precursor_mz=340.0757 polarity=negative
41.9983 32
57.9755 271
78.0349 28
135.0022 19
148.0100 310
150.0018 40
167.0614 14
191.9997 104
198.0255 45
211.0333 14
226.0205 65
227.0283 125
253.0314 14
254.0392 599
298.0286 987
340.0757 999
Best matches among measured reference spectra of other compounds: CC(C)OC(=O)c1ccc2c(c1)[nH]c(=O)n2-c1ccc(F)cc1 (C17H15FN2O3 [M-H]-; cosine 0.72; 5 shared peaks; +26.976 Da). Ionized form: [M-H]-. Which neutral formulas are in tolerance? C17H15N3O3S (-1.3 ppm), C14H13F2N3O5 (+1.9 ppm), C12H15F4N3O2S (+2.5 ppm), C11H17ClF5NO3 (+3.7 ppm), C12H18F3N3OS2 (-4.0 ppm); 43 CHNOPSFCl formulas within 5 ppm. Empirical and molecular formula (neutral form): C17H15N3O3S. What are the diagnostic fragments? 41.9983 = cyanate. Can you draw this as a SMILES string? CC(C)OC(=O)c1ccc2nc(NC(=O)c3cccnc3)sc2c1. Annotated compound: isopropyl 2-[(3-pyridinylcarbonyl)amino]-1,3-benzothiazole-6-carboxylate. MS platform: Orbitrap ID-X, MSn scans merged into one pseudo-MS2. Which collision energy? merged NCE 20/40/45/60.
